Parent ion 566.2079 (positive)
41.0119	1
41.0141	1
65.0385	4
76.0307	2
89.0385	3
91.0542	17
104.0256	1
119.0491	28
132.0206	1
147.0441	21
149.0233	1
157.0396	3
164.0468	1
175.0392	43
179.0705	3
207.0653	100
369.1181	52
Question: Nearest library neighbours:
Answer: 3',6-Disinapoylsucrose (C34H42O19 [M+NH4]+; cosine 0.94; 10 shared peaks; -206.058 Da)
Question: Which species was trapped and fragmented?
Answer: [M+NH4]+
Question: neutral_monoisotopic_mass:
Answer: 548.1741
Question: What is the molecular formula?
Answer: C23H32O15
Question: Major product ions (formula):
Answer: 369.1181 C17H21O9+; 207.0653 C11H11O4+; 175.0392 C10H7O3+; 147.0441 C9H7O2+; 119.0491 C8H7O+; 91.0542 C7H7+
Question: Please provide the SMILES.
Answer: COc1cc(C=CC(=O)OC2C(O)C(CO)OC2(CO)OC2OC(CO)C(O)C(O)C2O)cc(OC)c1O
Question: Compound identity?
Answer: Sibiricose A6
Question: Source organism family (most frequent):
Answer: Polygalaceae
Question: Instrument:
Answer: Orbitrap ID-X, MSn scans merged into one pseudo-MS2
Question: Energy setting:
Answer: merged NCE 15/20/40/60
